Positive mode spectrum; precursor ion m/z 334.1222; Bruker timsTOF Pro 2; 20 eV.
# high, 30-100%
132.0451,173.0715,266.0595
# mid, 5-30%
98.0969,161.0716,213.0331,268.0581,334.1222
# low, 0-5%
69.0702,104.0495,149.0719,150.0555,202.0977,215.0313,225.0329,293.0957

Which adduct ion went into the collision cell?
[M+H]+
Formula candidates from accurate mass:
C16H19N3O3S (+0.6 ppm), C9H22ClFN5O3P (+4.9 ppm), C10H24ClN3O5S (+7.2 ppm), C13H21Cl2N5O (+7.8 ppm), C12H15N9OS (+8.7 ppm); 65 CHNOPSFCl formulas within 10 ppm
Composition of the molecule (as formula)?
C16H19N3O3S
Write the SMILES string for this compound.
N#CCCN(CC1CCC1)S(=O)(=O)Cc1noc2ccccc12
